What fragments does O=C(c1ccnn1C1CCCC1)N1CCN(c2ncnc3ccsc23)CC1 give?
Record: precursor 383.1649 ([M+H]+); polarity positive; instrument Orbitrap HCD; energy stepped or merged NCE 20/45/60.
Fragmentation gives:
# m/e;Intensity
70.0650;14
94.0400;4
95.0239;72
113.0345;41
138.0661;19
151.0324;11
152.0277;3
163.0865;12
164.0819;83
178.0434;47
181.0971;4
204.0592;4
221.0858;65
232.1447;10
315.1025;38
383.1650;100
